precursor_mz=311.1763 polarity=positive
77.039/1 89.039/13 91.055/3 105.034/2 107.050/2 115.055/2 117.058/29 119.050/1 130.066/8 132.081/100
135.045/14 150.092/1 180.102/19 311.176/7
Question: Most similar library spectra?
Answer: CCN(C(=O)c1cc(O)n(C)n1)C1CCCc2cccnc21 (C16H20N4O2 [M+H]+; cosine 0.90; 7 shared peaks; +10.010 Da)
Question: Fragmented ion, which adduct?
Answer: [M+H]+
Question: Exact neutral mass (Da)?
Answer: 310.1681
Question: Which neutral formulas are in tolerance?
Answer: C13H28Cl2N4 (-0.3 ppm), C19H22N2O2 (+2.9 ppm), C9H20F2N8O2 (+4.2 ppm), C12H27FN4S2 (+9.4 ppm); 25 CHNOPSFCl formulas within 10 ppm
Question: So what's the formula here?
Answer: C19H22N2O2
Question: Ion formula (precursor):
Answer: C19H23N2O2+
Question: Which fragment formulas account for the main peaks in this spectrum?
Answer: 180.102 C10H14NO2+, 132.081 C9H10N+, 117.058 C8H7N+
Question: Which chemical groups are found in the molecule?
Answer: amide, alcohol, benzene ring, pyridine
Question: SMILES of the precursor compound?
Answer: C(=O)(c1cccc(CO)c1)N(CC)C1CCCc2cccnc21
Question: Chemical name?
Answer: N-ethyl-3-(hydroxymethyl)-N-(5,6,7,8-tetrahydroquinolin-8-yl)benzamide
Question: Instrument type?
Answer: Bruker timsTOF Pro 2
Question: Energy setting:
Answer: 20/40/60 eV combined
Question: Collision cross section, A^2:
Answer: 176.3
